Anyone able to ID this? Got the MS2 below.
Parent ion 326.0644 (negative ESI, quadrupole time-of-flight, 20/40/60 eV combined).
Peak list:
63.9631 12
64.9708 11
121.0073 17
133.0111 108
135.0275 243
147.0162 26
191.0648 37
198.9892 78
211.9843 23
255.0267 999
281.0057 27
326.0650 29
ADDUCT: [M-H]-
FORMULA: C13H17N3O3S2
SMILES: CCNC(=O)NCCNS(=O)(=O)c1csc2ccccc12
